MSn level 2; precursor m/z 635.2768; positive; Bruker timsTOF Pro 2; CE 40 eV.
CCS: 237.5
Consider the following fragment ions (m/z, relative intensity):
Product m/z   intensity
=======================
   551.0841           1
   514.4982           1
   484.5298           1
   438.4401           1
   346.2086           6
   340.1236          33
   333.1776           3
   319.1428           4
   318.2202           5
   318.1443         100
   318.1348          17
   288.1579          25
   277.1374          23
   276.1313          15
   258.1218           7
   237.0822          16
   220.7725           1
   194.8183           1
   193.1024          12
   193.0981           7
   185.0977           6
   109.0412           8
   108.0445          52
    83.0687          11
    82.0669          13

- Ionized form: [2M+H]+
- What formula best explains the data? C14H18F3N3O2
- Product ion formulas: 276.1313 C12H17F3N3O+; 258.1218 C12H15F3N3+; 108.0445 C6H6NO+; 82.0669 C5H8N+
- What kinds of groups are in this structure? amide, piperidine, trifluoromethyl
- Write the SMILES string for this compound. CC(=O)N1CC(NC(=O)c2[nH]ccc2C)CCC1C(F)(F)F
